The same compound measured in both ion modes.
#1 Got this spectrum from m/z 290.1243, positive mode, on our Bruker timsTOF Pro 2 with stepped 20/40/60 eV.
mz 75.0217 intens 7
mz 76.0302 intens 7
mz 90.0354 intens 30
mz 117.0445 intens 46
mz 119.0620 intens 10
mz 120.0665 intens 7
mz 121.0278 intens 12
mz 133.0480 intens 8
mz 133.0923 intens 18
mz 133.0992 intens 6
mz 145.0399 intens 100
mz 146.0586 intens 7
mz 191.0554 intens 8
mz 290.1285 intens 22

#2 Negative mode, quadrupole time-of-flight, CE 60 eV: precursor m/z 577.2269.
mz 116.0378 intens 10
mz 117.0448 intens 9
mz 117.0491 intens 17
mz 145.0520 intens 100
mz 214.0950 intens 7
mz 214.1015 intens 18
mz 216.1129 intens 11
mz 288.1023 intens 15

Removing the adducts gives 289.1170 from 290.1243 as [M+H]+; 289.1171 from 577.2269 as [2M-H]-.
{"formula": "C13H15N5O3", "fragments": "from the [M+H]+ precursor, 76.0302 C6H4+", "smiles": "CCCN(CC(=O)O)C(=O)c1ccc(-n2cnnn2)cc1"}
